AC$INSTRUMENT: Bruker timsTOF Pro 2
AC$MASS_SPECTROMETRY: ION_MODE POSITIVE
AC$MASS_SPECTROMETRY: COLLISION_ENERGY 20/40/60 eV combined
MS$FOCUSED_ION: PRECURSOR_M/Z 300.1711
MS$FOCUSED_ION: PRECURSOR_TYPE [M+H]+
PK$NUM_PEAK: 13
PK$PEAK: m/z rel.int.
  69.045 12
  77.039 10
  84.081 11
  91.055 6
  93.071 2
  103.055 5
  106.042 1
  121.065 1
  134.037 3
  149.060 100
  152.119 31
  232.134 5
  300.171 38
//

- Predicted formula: C17H21N3O2
- Putative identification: 5-ethyl-2-[4-(1H-imidazol-1-yl)piperidine-1-carbonyl]phenol
- 2D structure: CCc1ccc(C(=O)N2CCC(n3ccnc3)CC2)c(O)c1
